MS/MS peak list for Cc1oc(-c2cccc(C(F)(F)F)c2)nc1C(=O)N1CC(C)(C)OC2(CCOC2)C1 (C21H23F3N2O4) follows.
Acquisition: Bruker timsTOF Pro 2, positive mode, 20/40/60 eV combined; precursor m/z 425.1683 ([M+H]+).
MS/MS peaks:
m/z 254.044;100,425.170;87 [C21H24F3N2O4+],184.038;69 [C9H5F3N+],353.112;30 [C17H16F3N2O3+],83.050;23 [C5H7O+],212.033;17 [C10H5F3NO+],407.159;12 [C21H22F3N2O3+],283.071;9,325.117;6 [C18H17N2O4+],272.054;5,226.049;3 [C11H7F3NO+],154.124;3 [C9H16NO+],136.113;3.
Collision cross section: 192.9
